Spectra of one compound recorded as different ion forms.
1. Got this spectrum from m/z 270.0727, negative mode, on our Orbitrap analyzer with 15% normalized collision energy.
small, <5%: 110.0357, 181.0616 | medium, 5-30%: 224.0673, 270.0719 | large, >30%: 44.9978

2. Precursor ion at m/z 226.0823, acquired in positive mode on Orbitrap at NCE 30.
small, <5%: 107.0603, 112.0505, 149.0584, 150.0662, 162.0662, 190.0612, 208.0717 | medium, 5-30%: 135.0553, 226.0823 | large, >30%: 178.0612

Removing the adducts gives 225.0745 from 270.0727 as [M+HCOO]-; 225.0750 from 226.0823 as [M+H]+.
formula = C9H11N3O4
fragments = from the [M+HCOO]- precursor, 224.0673 C9H10N3O4-
class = Organic oxygen compounds > Organooxygen compounds > Ethers
smiles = N=c1ccn2c(n1)OC1C(O)C(CO)OC12
